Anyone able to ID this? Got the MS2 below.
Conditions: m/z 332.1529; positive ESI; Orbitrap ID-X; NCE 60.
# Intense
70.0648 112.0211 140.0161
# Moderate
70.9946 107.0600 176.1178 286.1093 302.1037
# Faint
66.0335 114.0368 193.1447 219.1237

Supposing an [M+H]+ ion, M works out to 332.1529 - 1.0073 = 331.1456 Da.
My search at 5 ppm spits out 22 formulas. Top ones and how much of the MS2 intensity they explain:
C15H25NO5S +0.8 ppm, 92%
C16H21N5OS -3.2 ppm, 94%
C8H23ClFN9S -4.1 ppm, 67%
C16H26FNOS2 +4.9 ppm, 93%
Fragment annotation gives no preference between C16H21N5OS and C16H26FNOS2; C16H21N5OS is the formula (-3.2 ppm, RDBE 9).
My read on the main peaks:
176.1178 C10H14N3+, loss of C6H8N2OS
140.0161 C6H6NOS+, loss of C10H16N4
112.0211 C5H6NS+, loss of C11H16N4O
107.0600 C6H7N2+, loss of C10H15N3OS
70.0648 C4H8N+, loss of C12H14N4OS; pyrrolinium (proline/pyrrolidine immonium)
Structural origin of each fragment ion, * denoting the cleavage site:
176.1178 *Cc1nc(C)cc(N2CCCC2)n1
140.0161 *C(=O)c1sc(C)nc1C
112.0211 *c1sc(C)nc1C
107.0600 *Cc1nc(*)cc(C)n1
Record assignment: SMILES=Cc1cc(N2CCCC2)nc(CNC(=O)c2sc(C)nc2C)n1; formula=C16H21N5OS
